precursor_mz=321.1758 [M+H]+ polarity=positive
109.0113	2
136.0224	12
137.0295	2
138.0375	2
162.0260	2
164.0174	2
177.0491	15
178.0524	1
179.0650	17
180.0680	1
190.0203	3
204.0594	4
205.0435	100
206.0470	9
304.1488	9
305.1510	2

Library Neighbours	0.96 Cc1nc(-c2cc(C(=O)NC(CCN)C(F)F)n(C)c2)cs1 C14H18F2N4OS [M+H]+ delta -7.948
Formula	C16H24N4OS
Name	N-(1-amino-3,3-dimethylbutan-2-yl)-1-methyl-4-(2-methyl-1,3-thiazol-4-yl)-1H-pyrrole-2-carboxamide
Smiles	Cc1nc(-c2cc(C(=O)NC(CN)C(C)(C)C)n(C)c2)cs1
Instrument	Bruker timsTOF Pro 2
Collision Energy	40 eV
Ccs	186.8
